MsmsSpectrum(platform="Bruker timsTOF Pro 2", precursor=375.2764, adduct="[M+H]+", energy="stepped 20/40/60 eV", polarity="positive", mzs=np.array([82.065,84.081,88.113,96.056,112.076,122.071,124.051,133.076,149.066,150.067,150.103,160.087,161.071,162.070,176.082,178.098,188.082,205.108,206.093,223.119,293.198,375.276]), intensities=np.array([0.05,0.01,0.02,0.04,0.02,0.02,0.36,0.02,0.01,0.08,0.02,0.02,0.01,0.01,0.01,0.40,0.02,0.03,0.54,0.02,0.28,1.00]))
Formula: C21H34N4O2
Smiles: C(Oc1cncc(N2CCC(C(=O)NC(C)C(C)C)CC2)n1)C1CCCC1
